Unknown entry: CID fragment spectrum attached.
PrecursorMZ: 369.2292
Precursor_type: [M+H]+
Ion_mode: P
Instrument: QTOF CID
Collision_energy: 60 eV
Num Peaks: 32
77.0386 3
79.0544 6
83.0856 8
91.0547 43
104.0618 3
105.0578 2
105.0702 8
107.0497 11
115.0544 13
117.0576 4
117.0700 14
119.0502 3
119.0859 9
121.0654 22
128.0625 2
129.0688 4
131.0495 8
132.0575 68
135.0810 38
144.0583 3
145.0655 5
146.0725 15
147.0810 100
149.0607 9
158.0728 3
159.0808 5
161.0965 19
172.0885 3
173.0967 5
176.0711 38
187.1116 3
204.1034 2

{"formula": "C21H28N4O2", "smiles": "COc1ccc2c(c1)CN(C(=O)CCn1cncn1)C(C1CCCCC1)C2"}
